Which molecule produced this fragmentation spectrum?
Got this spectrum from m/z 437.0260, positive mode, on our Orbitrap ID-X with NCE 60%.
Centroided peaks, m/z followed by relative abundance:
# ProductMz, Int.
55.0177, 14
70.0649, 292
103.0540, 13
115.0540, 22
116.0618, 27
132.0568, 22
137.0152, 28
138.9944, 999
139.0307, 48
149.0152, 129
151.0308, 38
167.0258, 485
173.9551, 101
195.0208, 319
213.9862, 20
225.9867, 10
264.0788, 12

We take [M+H]+, so the intact neutral weighs 437.0260 - 1.0073 = 436.0187 Da.
Elemental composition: C19H18BrClN2O3, -0.5 ppm, RDBE 11.
Fragment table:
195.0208 C10H8ClO2+, loss of C9H11BrN2O
167.0258 C9H8ClO+, loss of C10H11BrN2O2
149.0152 C9H6Cl+, loss of C10H13BrN2O3
138.9944 C7H4ClO+, loss of C12H15BrN2O2
70.0649 C4H8N+, loss of C15H11BrClNO3; pyrrolinium (proline/pyrrolidine immonium)
Give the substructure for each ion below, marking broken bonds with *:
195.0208 *C(=O)CCC(=O)c1ccc(Cl)cc1
167.0258 *CCC(=O)c1ccc(Cl)cc1
138.9944 *C(=O)c1ccc(Cl)cc1
70.0649 *C1CCN(*)C1
Everything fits C1CC(Oc2ccc(Br)cn2)CN1C(=O)CCC(=O)c1ccc(Cl)cc1, a C19H18BrClN2O3 molecule.
